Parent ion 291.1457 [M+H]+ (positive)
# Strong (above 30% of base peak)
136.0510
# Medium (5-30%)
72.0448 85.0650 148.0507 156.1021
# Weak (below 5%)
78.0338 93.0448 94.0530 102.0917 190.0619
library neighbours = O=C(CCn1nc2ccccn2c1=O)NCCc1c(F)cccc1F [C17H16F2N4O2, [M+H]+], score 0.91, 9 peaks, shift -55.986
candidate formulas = C9H21F3N4OS (-1.4 ppm), C14H18N4O3 (+1.8 ppm), C14H26O2S2 (+3.5 ppm), C12H23N2O4P (-3.9 ppm), C11H22ClF3N2O (+4.0 ppm); 18 CHNOPSFCl formulas within 10 ppm
formula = C14H18N4O3
precursor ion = C14H19N4O3+
groups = amide, pyridine
smiles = CC1(NC(=O)CCn2nc3ccccn3c2=O)CCOC1
instrument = Bruker timsTOF Pro 2
collision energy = 40 eV
ccs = 166.7
